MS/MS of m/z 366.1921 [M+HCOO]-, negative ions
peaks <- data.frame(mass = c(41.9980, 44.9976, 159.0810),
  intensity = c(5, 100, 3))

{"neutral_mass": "321.1940", "formula": "C18H27NO4", "fragments": "41.9980 CNO-", "smiles": "COCCC(C)(O)CNC(=O)C1(c2ccccc2)CCOCC1", "instrument": "Orbitrap ID-X", "collision_energy": "60% (normalized)"}
